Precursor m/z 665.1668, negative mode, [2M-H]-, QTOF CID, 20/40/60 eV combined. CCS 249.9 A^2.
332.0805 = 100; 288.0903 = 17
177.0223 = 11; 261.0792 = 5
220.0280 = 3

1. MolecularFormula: C16H16ClN3O3
2. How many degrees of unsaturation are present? 10
3. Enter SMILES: CC1(C(=O)O)CCN(C(=O)c2cnn(-c3ccc(Cl)cc3)c2)C1
4. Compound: 1-[1-(4-chlorophenyl)-1H-pyrazole-4-carbonyl]-3-methylpyrrolidine-3-carboxylic acid
